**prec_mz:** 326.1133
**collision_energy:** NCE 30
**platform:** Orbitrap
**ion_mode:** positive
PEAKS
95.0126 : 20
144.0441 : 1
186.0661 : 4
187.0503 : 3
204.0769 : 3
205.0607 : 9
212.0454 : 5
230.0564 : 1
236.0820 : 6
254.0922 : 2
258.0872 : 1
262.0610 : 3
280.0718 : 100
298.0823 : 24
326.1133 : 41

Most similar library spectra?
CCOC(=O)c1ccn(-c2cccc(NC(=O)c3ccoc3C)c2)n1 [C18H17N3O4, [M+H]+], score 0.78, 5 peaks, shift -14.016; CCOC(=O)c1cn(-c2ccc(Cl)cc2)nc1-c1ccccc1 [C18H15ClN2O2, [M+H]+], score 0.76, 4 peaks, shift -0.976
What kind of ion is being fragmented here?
[M+H]+
Monoisotopic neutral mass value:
325.1063
Which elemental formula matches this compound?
C17H15N3O4
What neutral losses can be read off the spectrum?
C2H4 (ethylene) to 298.0823; C2H6O (ethanol) to 280.0718
Compound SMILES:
O=C(OCC)c1cnn(-c2ccccc2)c1NC(=O)c1ccco1
Record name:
ethyl 5-(2-furoylamino)-1-phenyl-1H-pyrazole-4-carboxylate
